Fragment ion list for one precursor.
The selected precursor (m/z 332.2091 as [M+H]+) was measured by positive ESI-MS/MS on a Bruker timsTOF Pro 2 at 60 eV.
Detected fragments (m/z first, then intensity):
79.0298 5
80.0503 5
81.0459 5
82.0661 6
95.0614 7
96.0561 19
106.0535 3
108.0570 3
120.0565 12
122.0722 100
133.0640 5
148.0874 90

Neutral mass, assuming [M+H]+: 332.2091 - 1.0073 = 331.2018 Da.
Searched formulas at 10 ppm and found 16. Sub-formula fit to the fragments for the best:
C14H26FN5O3 -0.4 ppm, 63%
C17H25N5O2 +3.0 ppm, 100%
C12H26ClN9 +5.6 ppm, 63%
C12H23F2N9 -7.9 ppm, 100%
C22H25N3 -9.1 ppm, 100%
C17H25N5O2 and C22H25N3 tie on the fragments. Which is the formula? C17H25N5O2 (+3.0 ppm, RDBE 8).
Fragment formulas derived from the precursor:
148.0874 C8H10N3+, loss of C9H16N2O2
122.0722 C6H8N3+, loss of C11H18N2O2
120.0565 C6H6N3+, loss of C11H20N2O2
96.0561 C4H6N3+, loss of C13H20N2O2
95.0614 C5H7N2+, loss of C12H19N3O2
82.0661 C5H8N+, loss of C12H18N4O2
81.0459 C4H5N2+, loss of C13H21N3O2
The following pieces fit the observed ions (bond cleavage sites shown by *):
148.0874 *CCN(CC*)c1cccnn1
96.0561 *N(*)c1cccnn1
95.0614 *CN1CCN(*)CC1
81.0459 *c1cccnn1
Spectrum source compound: O=C(CN1CCN(c2cccnn2)CC1)N1CCOCC1C1CC1, C17H25N5O2.
